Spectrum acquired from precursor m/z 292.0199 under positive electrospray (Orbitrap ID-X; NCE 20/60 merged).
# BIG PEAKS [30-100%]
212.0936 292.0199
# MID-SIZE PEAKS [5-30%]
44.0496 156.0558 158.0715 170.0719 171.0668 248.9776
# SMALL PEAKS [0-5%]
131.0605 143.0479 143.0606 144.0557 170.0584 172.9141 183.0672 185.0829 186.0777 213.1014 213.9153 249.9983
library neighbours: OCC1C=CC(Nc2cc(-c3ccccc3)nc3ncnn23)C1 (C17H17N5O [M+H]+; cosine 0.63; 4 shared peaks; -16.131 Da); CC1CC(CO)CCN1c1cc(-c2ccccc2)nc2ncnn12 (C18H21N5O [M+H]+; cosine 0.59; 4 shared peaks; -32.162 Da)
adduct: [M+H]+
neutral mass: 291.0120
formula: C11H10BrN5
fragments: 248.9776 C9H6BrN4+; 212.0936 C11H10N5+; 44.0496 C2H6N+
rdbe: 9
name: brimonidine
smiles: Brc1c(NC2=NCCN2)ccc2nccnc12
